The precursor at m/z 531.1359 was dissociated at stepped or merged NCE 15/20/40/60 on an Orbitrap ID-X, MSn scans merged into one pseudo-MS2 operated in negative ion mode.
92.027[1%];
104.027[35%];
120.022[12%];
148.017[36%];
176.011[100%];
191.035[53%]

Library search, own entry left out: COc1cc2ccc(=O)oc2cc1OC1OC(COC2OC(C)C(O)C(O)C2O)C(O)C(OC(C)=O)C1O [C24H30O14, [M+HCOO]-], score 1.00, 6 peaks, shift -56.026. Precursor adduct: [M+HCOO]-. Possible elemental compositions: C14H25F2N8O5PS (+0.5 ppm), C21H26O13 (+0.7 ppm), C21H31ClF3O3PS (+1.0 ppm), C18H24ClFN8O3S (+2.5 ppm), C14H28FN8O4PS2 (-4.0 ppm); 209 CHNOPSFCl formulas within 5 ppm. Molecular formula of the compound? C21H26O13. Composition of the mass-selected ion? C22H27O15-. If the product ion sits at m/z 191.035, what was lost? C12H20O11. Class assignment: Phenylpropanoids and polyketides / Coumarins and derivatives. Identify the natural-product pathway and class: Shikimates and Phenylpropanoids / Coumarins / Simple coumarins. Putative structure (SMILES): c1(OC2OC(COC3OCC(O)C(O)C3O)C(O)C(O)C2O)cc2oc(=O)ccc2cc1OC. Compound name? Fabiatrin. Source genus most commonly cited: Atractylodes.
